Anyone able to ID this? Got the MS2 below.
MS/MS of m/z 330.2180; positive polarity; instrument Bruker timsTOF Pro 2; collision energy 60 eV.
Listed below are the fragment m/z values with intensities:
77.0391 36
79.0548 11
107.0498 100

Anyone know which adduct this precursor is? [M+H]+. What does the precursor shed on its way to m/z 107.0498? C12H21N3O. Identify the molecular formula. C19H27N3O2. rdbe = 8. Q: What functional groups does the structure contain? tertiary amine; benzene ring; piperidine. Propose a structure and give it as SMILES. Cc1nnc(C2CCCN(Cc3cccc(OC(C)(C)C)c3)C2)o1.
